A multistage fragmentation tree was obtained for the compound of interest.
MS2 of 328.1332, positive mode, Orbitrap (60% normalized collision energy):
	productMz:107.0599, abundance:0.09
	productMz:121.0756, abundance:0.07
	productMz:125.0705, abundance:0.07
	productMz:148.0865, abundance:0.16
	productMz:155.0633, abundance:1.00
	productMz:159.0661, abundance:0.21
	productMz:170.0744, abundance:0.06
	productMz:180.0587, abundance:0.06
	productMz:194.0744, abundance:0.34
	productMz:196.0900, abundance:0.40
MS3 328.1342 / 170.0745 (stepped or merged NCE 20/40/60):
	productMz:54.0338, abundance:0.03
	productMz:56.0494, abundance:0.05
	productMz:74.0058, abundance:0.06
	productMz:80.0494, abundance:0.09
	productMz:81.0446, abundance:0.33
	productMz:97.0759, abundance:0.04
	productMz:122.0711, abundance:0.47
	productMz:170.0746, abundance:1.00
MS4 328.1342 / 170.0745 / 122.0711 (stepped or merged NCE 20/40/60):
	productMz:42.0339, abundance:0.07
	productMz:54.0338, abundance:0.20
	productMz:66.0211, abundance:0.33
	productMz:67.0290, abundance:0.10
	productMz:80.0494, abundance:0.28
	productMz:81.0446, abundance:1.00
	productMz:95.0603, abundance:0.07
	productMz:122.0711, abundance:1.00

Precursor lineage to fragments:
C15H18N7S+, minus C8H6N4 gives C7H12N3S+, minus CH4S gives C6H8N3+
adduct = [M+H]+
formula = C15H17N7S
smiles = CSc1nc(C)cc(N(C)C2CN(c3nccnc3C#N)C2)n1
